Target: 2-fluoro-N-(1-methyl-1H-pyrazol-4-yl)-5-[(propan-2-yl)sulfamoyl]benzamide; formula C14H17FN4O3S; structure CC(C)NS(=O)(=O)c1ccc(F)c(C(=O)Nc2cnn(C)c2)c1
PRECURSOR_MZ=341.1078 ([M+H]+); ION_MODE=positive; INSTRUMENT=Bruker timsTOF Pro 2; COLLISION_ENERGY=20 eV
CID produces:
163.043 22 | 218.073 134 "C11H9FN3O+" | 299.062 999 "C11H12FN4O3S+" | 301.059 65 | 341.108 553 "C14H18FN4O3S+"
